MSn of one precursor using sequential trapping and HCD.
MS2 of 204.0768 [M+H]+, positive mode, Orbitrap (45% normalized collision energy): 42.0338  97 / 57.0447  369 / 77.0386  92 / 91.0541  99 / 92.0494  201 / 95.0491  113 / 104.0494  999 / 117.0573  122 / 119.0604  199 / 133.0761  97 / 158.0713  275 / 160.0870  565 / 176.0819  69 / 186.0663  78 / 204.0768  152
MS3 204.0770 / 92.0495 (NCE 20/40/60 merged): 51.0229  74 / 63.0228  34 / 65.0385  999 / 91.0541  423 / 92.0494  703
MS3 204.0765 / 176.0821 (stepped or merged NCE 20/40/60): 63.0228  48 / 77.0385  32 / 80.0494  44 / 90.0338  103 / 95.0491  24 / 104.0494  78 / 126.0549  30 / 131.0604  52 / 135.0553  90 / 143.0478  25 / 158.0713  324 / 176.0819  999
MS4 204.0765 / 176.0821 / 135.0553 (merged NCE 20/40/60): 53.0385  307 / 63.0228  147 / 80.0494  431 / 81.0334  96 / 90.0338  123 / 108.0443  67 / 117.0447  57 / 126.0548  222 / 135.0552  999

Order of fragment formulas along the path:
C10H10N3O2+, minus CO gives C9H10N3O+, minus C2H3N gives C7H7N2O+
Formula: C10H9N3O2
Name: 4-(1-methyl-1H-1,2,4-triazol-3-yl)benzoic acid
Smiles: Cn1cnc(-c2ccc(C(=O)O)cc2)n1
